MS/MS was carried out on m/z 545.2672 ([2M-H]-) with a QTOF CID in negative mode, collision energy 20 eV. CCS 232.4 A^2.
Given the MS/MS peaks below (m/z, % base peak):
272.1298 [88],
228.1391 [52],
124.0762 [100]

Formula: C16H19NO3
Fragments: 272.1298 C16H18NO3-; 228.1391 C15H18NO-; 124.0762 C7H10NO-
Smiles: O=C(O)Cc1ccc(CNC(=O)C2CC=CCC2)cc1
